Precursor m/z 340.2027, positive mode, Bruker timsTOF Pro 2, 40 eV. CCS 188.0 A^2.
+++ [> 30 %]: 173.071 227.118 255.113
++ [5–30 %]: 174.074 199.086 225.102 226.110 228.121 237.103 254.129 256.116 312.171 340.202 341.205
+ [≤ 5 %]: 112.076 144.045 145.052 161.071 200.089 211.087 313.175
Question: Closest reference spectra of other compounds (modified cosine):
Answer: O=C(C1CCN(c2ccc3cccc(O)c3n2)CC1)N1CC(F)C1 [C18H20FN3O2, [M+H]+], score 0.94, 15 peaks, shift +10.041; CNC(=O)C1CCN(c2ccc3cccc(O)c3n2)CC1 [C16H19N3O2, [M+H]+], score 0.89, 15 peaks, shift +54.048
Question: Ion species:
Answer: [M+H]+
Question: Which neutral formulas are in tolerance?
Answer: C20H25N3O2 (+2.2 ppm), C12H29N5O4S (+4.1 ppm), C14H27F2N3O4 (-4.5 ppm), C12H30ClN7S (-5.2 ppm), C17H29N3O2S (-7.7 ppm); 29 CHNOPSFCl formulas within 10 ppm
Question: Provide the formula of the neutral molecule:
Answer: C20H25N3O2
Question: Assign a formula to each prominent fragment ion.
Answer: 255.113 C15H15N2O2+; 227.118 C14H15N2O+; 226.110 C14H14N2O+; 199.086 C12H11N2O+; 173.071 C10H9N2O+
Question: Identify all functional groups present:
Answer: amide; phenol; benzene ring; pyridine; piperidine
Question: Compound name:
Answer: N-(cyclobutylmethyl)-1-(8-hydroxyquinolin-2-yl)piperidine-4-carboxamide
Question: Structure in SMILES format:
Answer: O=C(NCC1CCC1)C1CCN(c2ccc3cccc(O)c3n2)CC1
